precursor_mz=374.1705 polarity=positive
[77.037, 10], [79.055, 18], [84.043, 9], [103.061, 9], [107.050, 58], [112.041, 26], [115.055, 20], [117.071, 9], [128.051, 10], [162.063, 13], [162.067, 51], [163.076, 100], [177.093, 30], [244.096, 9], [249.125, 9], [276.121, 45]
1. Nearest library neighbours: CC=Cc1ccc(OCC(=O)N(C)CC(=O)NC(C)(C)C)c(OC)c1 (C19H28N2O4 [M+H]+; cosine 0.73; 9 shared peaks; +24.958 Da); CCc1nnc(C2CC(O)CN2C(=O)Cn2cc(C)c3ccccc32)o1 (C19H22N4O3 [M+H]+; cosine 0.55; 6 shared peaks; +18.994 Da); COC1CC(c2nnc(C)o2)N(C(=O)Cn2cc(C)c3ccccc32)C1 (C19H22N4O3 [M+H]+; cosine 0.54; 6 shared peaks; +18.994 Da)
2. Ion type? [M+H]+
3. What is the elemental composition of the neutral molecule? C19H23N3O5
4. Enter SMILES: CC=Cc1ccc(OCC(=O)N(C)CC(=O)Nc2cc(C)on2)c(OC)c1
5. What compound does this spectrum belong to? 2-[2-methoxy-4-(prop-1-en-1-yl)phenoxy]-N-methyl-N-{[(5-methyl-1,2-oxazol-3-yl)carbamoyl]methyl}acetamide
6. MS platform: Bruker timsTOF Pro 2
7. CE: 20/40/60 eV combined
8. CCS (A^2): 196.1
